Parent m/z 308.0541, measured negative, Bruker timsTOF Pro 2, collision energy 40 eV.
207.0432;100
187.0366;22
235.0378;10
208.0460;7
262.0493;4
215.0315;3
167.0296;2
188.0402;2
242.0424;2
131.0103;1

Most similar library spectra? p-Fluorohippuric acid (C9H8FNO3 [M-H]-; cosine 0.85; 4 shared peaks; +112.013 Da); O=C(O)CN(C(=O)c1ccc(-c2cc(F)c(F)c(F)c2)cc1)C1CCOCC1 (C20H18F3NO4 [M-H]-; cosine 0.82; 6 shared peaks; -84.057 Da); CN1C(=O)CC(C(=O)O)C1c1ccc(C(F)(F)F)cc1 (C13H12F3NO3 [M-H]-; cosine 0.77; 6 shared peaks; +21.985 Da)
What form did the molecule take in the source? [M-H]-
Elemental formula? C15H10F3NO3
Q: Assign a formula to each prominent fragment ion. 262.0493 C14H7F3NO-, 235.0378 C13H6F3O-, 215.0315 C13H5F2O-, 207.0432 C12H6F3-, 187.0366 C12H5F2-
What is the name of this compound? 2-({3',4',5'-trifluoro-[1,1'-biphenyl]-4-yl}formamido)acetic acid
Please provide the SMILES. Fc1cc(-c2ccc(C(=O)NCC(=O)O)cc2)cc(F)c1F
